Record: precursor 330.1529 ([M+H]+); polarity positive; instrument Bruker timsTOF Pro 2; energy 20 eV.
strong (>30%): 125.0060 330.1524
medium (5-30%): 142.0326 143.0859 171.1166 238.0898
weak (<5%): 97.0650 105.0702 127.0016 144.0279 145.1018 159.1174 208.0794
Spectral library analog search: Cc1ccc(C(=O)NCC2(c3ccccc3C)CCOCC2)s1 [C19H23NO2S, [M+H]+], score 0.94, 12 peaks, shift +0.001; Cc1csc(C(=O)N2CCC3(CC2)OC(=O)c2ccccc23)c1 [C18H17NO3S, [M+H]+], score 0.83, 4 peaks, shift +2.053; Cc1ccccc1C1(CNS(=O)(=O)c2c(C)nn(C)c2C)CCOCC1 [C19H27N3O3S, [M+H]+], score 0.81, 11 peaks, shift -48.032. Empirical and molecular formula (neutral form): C19H23NO2S. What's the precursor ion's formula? C19H24NO2S+. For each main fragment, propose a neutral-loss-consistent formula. 238.0898 C12H16NO2S+, 142.0326 C6H8NOS+, 125.0060 C6H5OS+. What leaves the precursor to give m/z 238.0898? C7H8. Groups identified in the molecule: amide; benzene ring; thiophene. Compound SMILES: c1(C2(CNC(=O)c3sccc3C)CCOCC2)ccccc1C. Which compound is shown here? 3-methyl-N-{[4-(2-methylphenyl)oxan-4-yl]methyl}thiophene-2-carboxamide.
